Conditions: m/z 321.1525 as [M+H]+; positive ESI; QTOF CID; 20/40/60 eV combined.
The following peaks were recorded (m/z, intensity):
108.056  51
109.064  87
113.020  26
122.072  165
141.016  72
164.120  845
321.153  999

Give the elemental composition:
C16H18F2N4O
Candidate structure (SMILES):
O=C(NCCc1nnc2n1CCCCC2)c1cc(F)ccc1F
Name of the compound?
2,5-difluoro-N-(2-{5H,6H,7H,8H,9H-[1,2,4]triazolo[4,3-a]azepin-3-yl}ethyl)benzamide
